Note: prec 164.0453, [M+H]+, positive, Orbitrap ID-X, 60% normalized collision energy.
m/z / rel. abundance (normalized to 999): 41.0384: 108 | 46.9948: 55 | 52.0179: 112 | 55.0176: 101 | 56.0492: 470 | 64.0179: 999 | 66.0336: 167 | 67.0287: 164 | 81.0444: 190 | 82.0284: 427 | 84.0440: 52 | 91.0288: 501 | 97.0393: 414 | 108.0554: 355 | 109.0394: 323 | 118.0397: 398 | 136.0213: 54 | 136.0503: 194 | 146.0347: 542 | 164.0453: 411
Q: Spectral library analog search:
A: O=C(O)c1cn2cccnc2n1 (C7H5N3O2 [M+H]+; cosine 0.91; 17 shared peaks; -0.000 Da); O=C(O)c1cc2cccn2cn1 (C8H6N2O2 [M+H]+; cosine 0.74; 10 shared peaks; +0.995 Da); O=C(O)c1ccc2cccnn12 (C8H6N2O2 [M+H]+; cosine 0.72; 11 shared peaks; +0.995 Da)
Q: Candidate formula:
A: C7H5N3O2
Q: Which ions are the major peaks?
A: 146.0347 C7H4N3O+, 136.0503 C6H6N3O+, 118.0397 C6H4N3+
Q: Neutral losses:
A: H2O (water) to 146.0347; CO (carbon monoxide) to 136.0503; CH2O2 (formic acid (or H2O + CO)) to 118.0397
Q: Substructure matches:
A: carboxylic acid; pyrazole; pyrimidine
Q: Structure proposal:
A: O=C(O)c1cnn2cccnc12
Q: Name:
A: Pyrazolo[1,5-a]pyrimidine-3-carboxylic acid
